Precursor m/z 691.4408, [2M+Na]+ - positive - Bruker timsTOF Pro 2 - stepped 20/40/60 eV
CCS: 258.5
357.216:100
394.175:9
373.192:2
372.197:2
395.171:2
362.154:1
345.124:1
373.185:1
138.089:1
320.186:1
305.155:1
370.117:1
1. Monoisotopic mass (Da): 334.2256
2. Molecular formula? C19H30N2O3
3. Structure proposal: CN(C(=O)NCCOc1cccc(C(C)(C)C)c1)C1CCOCC1
4. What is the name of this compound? 1-[2-(3-tert-butylphenoxy)ethyl]-3-methyl-3-(oxan-4-yl)urea
